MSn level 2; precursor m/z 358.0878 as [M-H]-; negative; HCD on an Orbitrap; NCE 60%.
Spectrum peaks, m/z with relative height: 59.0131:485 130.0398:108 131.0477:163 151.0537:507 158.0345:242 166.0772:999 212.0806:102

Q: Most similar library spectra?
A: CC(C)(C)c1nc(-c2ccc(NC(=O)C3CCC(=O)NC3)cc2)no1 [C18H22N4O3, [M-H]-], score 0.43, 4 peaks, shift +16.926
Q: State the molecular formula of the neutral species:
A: C14H18FN3O5S
Q: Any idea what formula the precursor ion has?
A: C14H17FN3O5S-
Q: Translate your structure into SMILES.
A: CC(=O)OC(C)(C)C(=O)Nc1cc2c(cc1F)N(C)S(=O)(=O)N2C
